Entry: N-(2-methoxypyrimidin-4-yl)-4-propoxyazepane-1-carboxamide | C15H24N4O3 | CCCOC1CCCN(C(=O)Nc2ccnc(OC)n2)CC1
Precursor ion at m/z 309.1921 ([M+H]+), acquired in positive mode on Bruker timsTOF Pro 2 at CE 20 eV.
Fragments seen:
+++, over 30%:
98.097 [C6H12N+]	152.046 [C6H6N3O2+]	158.154 [C9H20NO+]	309.193 [C15H25N4O3+]
++, 5 to 30%:
142.087 [C7H12NO2+]
+, up to 5%:
127.051	130.087	184.134 [C10H18NO2+]
Ion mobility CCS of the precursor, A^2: 173.2
